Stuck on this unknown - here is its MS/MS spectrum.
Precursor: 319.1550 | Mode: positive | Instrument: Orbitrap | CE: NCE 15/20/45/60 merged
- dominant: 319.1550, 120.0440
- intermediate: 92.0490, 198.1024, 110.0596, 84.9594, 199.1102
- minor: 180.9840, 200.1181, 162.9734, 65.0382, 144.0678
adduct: [M+H]+
neutral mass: 318.1481
fragments: 198.1024 C12H12N3+, 120.0440 C7H6NO+, 92.0490 C6H6N+
formula: C19H18N4O
smiles: Cc1ccc(C(=O)N2CCCn3cc(-c4ccccc4)nc32)cn1
name: 2-METHYL-5-{2-PHENYL-5H,6H,7H,8H-IMIDAZO[1,2-A]PYRIMIDINE-8-CARBONYL}PYRIDINE
